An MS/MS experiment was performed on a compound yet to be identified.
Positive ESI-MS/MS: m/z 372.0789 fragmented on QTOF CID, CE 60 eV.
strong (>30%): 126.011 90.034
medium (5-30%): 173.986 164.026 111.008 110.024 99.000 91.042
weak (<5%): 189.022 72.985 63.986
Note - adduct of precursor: [M+H]+. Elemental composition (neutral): C15H18ClN3O4S. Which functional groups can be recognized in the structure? amide, sulfonamide, pyridine, furan, aryl chloride. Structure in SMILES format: CC(C)(C)NS(=O)(=O)c1ccc(C(=O)NCc2ncccc2Cl)o1.
